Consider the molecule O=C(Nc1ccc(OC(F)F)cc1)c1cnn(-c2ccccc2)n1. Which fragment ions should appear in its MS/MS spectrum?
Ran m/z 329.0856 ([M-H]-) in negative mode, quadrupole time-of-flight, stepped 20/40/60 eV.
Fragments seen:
92.0505/100.0 = C6H6N- | 117.0462/25.8 | 144.0566/11.9 = C8H6N3- | 158.0418/3.0 = C7H6F2NO- | 329.0860/37.1 = C16H11F2N4O2-
